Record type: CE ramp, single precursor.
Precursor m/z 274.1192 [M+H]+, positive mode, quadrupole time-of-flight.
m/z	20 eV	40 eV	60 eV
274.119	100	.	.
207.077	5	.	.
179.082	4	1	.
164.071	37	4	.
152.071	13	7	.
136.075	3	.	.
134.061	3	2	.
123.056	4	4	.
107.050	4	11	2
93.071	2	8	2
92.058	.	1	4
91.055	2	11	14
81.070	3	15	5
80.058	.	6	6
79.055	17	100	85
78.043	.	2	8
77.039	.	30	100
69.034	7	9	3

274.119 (C14H16N3O3+) dominates at low energy and 77.039 (C6H5+) at high energy.
{"fragments": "164.071 C9H10NO2+, 152.071 C8H10NO2+, 107.050 C7H7O+, 91.055 C7H7+, 81.070 C6H9+, 79.055 C6H7+, 77.039 C6H5+", "formula": "C14H15N3O3", "smiles": "O=C1C2CC=CCC2C(=O)N1Cc1noc(C2CC2)n1"}
